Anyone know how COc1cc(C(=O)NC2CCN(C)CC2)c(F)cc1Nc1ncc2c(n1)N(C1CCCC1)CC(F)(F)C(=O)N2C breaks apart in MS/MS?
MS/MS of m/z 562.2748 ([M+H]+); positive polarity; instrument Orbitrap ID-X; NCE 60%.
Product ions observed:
strong (>30%): 98.0963 [C6H12N+] 337.0785 380.0972 [C16H13F3N5O3+] 448.1592 [C21H21F3N5O3+]
medium (5-30%): 55.0542 [C4H7+] 70.0651 [C4H8N+] 214.0664 [C13H9FNO+] 352.1017 [C15H13F3N5O2+]
